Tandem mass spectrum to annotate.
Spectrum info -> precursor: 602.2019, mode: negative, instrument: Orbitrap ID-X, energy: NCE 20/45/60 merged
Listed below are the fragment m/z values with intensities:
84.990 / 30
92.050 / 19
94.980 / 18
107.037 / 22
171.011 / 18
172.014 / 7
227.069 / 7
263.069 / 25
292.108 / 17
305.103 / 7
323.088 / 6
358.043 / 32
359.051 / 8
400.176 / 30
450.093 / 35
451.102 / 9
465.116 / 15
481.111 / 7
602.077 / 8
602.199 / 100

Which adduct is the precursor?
[M-H]-
Molecular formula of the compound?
C32H28F3N5O4
Propose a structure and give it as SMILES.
n1c(C(C)N(Cc2cccnc2)C(=O)Cc2ccc(OC(F)(F)F)cc2)n(-c2ccc(OCC)cc2)c(=O)c2cccnc12
